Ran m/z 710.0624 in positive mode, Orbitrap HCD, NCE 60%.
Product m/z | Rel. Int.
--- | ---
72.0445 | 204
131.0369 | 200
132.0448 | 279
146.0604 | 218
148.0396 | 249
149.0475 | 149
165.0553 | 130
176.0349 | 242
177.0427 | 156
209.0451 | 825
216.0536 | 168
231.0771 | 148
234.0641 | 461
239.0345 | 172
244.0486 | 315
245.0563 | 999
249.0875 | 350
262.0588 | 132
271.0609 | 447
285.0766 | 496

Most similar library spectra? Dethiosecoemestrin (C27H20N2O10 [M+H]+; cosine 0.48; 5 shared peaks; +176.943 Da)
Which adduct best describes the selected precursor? [M+NH4]+
Neutral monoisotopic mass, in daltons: 692.0263
What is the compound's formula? C28H24N2O11S4
PRECURSOR_FORMULA: C28H28N3O11S4+
SMILES: COc1ccc(C(=O)OC2C=COC=C3C2N2C(=O)C4(OC)SSSSC2(C(=O)N4C)C3O)cc1Oc1cc(C=O)ccc1O
